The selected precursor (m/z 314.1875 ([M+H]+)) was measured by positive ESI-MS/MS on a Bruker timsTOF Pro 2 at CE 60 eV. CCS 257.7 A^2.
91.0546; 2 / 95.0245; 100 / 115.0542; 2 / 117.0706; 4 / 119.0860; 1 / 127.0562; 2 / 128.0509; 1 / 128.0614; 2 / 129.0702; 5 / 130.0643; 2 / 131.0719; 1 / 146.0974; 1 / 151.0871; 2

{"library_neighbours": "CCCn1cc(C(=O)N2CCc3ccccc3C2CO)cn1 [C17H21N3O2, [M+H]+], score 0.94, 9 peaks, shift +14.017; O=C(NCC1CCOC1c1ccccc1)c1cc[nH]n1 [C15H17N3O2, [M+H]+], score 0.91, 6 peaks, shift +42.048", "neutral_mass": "313.1790", "formula": "C18H23N3O2", "smiles": "CC(C)Cn1cc(C(=O)N2CCc3ccccc3C2CO)cn1"}
